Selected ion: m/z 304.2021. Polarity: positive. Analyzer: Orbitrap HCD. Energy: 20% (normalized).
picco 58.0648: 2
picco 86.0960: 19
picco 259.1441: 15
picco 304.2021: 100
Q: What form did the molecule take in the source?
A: [M+H]+
Q: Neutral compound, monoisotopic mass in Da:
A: 303.1947
Q: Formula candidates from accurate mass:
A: C17H25N3O2 (+0.5 ppm), C14H26FN3O3 (-3.3 ppm), C12H25F4N3O (+4.8 ppm), C15H30NO3P (-5.0 ppm); 6 CHNOPSFCl formulas within 5 ppm
Q: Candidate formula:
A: C17H25N3O2
Q: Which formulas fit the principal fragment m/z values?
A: 259.1441 C15H19N2O2+; 86.0960 C5H12N+
Q: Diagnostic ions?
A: 58.0648 = dimethyliminium
Q: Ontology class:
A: Phenylpropanoids and polyketides > Coumarins and derivatives
Q: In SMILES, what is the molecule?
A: CN(C)CCCNCCCNc1cc(=O)oc2ccccc12
